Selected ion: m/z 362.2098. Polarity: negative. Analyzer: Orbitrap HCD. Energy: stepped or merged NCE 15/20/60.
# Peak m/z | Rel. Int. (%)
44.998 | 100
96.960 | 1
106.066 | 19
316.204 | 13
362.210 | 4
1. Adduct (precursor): [M+HCOO]-
2. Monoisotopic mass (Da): 317.2103
3. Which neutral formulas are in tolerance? C15H28FN3O3 (+0.4 ppm), C11H27N9S (+1.8 ppm), C18H27N3O2 (+4.0 ppm); 5 CHNOPSFCl formulas within 5 ppm
4. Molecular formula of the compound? C18H27N3O2
5. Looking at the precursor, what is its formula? C19H28N3O4-
6. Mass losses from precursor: CH2O2 (formic acid from the adduct) to 316.204
7. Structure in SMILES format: Cc1cccc(NC(=O)NC2CCN(CC3CCOC3)CC2)c1
